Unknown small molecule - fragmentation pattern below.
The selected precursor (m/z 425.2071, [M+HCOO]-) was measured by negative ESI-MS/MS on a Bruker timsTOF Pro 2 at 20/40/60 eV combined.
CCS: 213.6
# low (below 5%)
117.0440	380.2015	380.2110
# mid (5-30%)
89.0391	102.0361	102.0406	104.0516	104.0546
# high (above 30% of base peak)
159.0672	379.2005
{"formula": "C19H24N8O", "smiles": "Cc1cc(N2CCCC(NC(=O)Cn3nnc(-c4ccccc4)n3)C2)n(C)n1"}
